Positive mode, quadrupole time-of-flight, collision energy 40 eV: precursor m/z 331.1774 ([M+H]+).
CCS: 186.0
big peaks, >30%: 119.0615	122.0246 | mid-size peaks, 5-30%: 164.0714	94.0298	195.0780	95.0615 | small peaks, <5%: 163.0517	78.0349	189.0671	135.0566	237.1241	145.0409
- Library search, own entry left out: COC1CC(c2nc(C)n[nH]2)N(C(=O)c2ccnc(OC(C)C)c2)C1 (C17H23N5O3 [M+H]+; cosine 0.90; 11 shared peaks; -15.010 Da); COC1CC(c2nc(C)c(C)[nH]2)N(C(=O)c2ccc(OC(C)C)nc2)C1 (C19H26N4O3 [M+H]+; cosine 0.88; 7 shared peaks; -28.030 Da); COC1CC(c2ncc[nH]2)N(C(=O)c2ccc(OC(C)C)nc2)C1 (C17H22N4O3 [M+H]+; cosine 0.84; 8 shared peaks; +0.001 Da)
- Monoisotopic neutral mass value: 330.1692
- Which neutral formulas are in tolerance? C17H22N4O3 (+2.8 ppm), C13H26F3N2O2P (+5.2 ppm), C12H28FN2O5P (-5.6 ppm), C10H27FN6OS2 (+8.9 ppm); 37 CHNOPSFCl formulas within 10 ppm
- Empirical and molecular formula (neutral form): C17H22N4O3
- For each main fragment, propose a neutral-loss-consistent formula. 195.0780 C9H11N2O3+, 164.0714 C9H10NO2+, 122.0246 C6H4NO2+, 119.0615 C7H7N2+, 94.0298 C5H4NO+
- Propose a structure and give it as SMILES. C1(c2ncc[nH]2)CC(OC)CN1C(=O)c1ccnc(OC(C)C)c1
